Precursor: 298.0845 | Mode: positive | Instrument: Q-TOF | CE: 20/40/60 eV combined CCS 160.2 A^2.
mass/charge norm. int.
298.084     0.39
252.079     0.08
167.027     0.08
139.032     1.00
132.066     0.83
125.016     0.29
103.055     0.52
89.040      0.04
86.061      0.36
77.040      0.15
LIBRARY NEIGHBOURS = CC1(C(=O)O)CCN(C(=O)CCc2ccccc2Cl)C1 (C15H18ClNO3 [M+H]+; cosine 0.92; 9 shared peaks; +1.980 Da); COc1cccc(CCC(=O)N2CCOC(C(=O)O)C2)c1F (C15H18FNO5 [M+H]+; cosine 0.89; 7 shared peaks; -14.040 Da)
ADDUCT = [M+H]+
CANDIDATE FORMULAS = C9H13F2N3O6 (-0.1 ppm), C14H16ClNO4 (+1.5 ppm), C12H18ClF2NOS (+2.2 ppm), C9H16FN3O5S (-7.6 ppm); 46 CHNOPSFCl formulas within 10 ppm
FORMULA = C14H16ClNO4
PRECURSOR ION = C14H17ClNO4+
GROUPS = carboxylic acid, amide, benzene ring, morpholine, aryl chloride
SMILES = O=C(O)C1CN(C(=O)CCc2ccccc2Cl)CCO1
NAME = 4-[3-(2-chlorophenyl)propanoyl]morpholine-2-carboxylic acid
